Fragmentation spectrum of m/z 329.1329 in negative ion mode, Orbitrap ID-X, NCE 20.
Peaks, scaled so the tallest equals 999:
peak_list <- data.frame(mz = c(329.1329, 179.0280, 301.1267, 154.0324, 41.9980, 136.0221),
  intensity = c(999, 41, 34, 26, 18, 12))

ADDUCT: [M-H]-
FORMULA: C18H22N2O2S
SMILES: CCCCOc1cccc(C=NNC(=O)c2csc(C)c2C)c1
